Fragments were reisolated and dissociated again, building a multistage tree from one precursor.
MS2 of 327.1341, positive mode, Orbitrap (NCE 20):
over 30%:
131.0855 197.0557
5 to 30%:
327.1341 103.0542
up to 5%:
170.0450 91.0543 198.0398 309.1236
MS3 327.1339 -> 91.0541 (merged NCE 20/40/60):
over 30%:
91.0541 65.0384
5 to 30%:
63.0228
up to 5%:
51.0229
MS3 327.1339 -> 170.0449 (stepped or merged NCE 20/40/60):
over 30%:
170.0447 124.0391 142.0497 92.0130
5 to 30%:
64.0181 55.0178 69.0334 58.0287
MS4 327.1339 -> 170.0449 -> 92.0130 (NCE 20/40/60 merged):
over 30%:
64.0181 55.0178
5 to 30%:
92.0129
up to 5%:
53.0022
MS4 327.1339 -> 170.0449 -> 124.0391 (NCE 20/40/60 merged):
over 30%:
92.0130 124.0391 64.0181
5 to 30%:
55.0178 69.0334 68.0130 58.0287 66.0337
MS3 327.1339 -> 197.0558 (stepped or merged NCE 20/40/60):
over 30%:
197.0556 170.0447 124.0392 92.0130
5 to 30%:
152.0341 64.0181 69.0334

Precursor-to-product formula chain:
C18H19N2O4+ -(C11H12N2O4)-> C7H7+
C18H19N2O4+ -(C10H10)-> C8H9N2O4+
{"adduct": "[M+H]+", "formula": "C18H18N2O4", "smiles": "COc1cc(C(=O)O)nc(C(=O)NCC2(c3ccccc3)CC2)c1"}
